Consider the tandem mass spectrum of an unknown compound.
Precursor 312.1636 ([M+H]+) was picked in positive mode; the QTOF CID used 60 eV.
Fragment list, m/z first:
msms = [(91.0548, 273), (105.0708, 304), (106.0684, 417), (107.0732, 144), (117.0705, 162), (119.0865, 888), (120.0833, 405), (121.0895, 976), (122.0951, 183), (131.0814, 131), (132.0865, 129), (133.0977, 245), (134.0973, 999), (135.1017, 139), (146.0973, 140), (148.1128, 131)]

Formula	C16H25NO3S
Smiles	CCN(C(=O)C(C)S(=O)(=O)C(C)C)c1cc(C)cc(C)c1
